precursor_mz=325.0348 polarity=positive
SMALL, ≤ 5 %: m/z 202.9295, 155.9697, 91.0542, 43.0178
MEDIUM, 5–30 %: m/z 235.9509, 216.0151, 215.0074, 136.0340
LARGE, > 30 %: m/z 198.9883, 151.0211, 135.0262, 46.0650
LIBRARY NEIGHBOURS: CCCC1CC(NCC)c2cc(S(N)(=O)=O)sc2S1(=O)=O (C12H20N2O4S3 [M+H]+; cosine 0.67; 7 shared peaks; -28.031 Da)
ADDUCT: [M+H]+
FORMULA: C10H16N2O4S3
FRAGMENTS: 198.9883 C8H7O2S2+, 135.0262 C8H7S+, 46.0650 C2H8N+
GROUPS: sulfone, secondary amine, sulfonamide, thiophene
SMILES: CCNC1CC(C)S(=O)(=O)c2sc(S(N)(=O)=O)cc21
NAME: dorzolamide
INSTRUMENT: Orbitrap ID-X
COLLISION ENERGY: 30% (normalized)
